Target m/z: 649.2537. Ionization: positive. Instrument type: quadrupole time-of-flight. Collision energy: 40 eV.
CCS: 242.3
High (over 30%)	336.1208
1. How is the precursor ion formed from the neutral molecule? [2M+Na]+
2. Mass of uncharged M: 313.1314
3. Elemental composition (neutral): C18H19NO4
4. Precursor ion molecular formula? C36H38N2NaO8+
